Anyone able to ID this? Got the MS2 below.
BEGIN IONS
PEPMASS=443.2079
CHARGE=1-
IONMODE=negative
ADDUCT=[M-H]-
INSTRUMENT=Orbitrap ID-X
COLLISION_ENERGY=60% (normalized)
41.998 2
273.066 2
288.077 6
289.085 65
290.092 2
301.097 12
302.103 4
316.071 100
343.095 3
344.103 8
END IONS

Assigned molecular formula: C26H28N4O3. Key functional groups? amide, lactam, methoxy, tertiary amine, benzene ring, indole, piperidine. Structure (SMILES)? COc1ccc2[nH]cc(C=C3C(=O)Nc4ccc(NC(=O)CCN5CCCCC5)cc43)c2c1.
